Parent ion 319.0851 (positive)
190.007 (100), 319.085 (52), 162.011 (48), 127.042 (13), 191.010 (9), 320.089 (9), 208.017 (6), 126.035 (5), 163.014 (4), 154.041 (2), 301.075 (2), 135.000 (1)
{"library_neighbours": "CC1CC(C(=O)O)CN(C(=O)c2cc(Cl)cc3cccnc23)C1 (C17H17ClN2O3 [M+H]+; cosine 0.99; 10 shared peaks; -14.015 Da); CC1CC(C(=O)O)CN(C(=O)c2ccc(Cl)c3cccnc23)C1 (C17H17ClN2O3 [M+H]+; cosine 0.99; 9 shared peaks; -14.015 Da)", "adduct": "[M+H]+", "formula": "C16H15ClN2O3", "fragments": "190.007 C10H5ClNO+; 162.011 C9H5ClN+; 127.042 C9H5N+; 126.035 C9H4N+", "name": "1-(6-chloroquinoline-8-carbonyl)piperidine-3-carboxylic acid", "smiles": "O=C(O)C1CCCN(C(=O)c2cc(Cl)cc3cccnc23)C1", "instrument": "Bruker timsTOF Pro 2", "collision_energy": "stepped 20/40/60 eV", "ccs": "167.7"}
